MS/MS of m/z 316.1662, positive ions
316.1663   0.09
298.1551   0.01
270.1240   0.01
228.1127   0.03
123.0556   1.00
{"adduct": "[M+H]+", "formula": "C17H21N3O3", "smiles": "CCOC(=O)CCc1ccc(NC(=O)c2cc(C)n(C)n2)cc1", "name": "ethyl 3-[4-(1,5-dimethyl-1H-pyrazole-3-amido)phenyl]propanoate", "instrument": "Bruker timsTOF Pro 2", "collision_energy": "20 eV", "ccs": "183.7"}
